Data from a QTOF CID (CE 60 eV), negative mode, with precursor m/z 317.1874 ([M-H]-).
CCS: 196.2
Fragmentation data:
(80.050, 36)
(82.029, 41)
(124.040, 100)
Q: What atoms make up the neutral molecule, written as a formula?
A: C18H26N2O3
Q: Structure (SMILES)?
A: Cc1cc(O)cc(=O)n1CCC(=O)N1CC(C)(C)C2CCCC21
